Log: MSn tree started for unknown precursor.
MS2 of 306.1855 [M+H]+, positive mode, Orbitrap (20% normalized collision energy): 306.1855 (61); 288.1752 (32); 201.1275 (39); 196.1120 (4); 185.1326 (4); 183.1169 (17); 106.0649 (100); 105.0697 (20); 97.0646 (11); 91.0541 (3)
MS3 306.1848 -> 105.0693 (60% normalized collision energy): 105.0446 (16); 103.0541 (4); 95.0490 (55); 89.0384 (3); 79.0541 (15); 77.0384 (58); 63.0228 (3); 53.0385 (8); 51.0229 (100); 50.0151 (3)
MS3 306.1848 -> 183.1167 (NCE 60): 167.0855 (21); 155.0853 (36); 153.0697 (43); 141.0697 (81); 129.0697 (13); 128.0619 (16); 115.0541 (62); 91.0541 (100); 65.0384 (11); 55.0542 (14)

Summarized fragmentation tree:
C21H24NO+ -(C13H15NO)-> C8H9+
C21H24NO+ -(C7H9NO)-> C14H15+
Deduce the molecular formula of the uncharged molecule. C21H23NO. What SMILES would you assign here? CC12CCCC(=O)C1C(c1ccccc1)NC2c1ccccc1.
